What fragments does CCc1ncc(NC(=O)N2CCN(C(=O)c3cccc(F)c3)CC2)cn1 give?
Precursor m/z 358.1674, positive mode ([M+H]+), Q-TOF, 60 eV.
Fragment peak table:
150.067 100 C7H8N3O+
135.043 45
95.030 45 C6H4F+
123.024 30 C7H4FO+
95.061 20 C5H7N2+
122.072 15 C6H8N3+
107.061 5 C6H7N2+
80.037 5 C4H4N2+
107.048 4 C7H7O+
75.023 4 C6H3+
80.050 3 C5H6N+
148.050 3 C7H6N3O+
Ion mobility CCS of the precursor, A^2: 182.2
